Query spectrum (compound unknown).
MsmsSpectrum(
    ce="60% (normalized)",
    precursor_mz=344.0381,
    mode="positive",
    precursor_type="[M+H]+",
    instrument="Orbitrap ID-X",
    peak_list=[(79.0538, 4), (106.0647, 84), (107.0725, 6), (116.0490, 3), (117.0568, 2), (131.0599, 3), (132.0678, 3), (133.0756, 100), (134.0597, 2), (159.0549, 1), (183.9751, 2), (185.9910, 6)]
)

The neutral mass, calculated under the [M+H]+ assumption, is 344.0381 - 1.0073 = 343.0308 Da.
Allowing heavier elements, C16H14BrN3O fits at -3.5 ppm (RDBE 11).
Proposed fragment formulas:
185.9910 C7H9BrN+, loss of C9H6N2O
133.0756 C8H9N2+, loss of C8H6BrNO
132.0678 C8H8N2+, loss of C8H7BrNO
107.0725 C7H9N+, loss of C9H6BrN2O
106.0647 C7H8N+, loss of C9H7BrN2O
Assign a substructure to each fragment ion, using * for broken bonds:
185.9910 *Nc1ccc(Br)cc1C
133.0756 *Nc1c[nH]c2ccccc12
132.0678 *Nc1c[nH]c2ccccc12
107.0725 *Nc1ccc(*)cc1C
This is 1-(4-bromo-2-methylphenyl)-3-(1H-indol-3-yl)urea (C16H14BrN3O): Cc1cc(Br)ccc1NC(=O)Nc1c[nH]c2ccccc12
